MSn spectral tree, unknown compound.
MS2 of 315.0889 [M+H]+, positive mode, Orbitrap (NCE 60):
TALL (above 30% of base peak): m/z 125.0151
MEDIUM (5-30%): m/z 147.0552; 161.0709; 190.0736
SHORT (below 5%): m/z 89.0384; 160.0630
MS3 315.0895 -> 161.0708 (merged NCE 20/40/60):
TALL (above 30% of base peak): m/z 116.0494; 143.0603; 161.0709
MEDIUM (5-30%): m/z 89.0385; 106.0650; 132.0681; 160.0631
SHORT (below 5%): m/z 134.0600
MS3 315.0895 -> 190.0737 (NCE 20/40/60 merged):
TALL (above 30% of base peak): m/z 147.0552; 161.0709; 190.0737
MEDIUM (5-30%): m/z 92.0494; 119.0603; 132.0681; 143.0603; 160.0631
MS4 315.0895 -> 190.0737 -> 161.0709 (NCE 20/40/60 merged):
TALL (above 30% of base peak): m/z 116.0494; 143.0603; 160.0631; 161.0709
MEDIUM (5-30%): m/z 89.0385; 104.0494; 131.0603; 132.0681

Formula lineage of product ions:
C17H16ClN2O2+ -(C8H7ClO)-> C9H9N2O+
C17H16ClN2O2+ -(C7H6Cl)-> C10H10N2O2+ -(CHO)-> C9H9N2O+
{"formula": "C17H15ClN2O2", "smiles": "COc1cc(N)c2nc(OCc3cccc(Cl)c3)ccc2c1"}
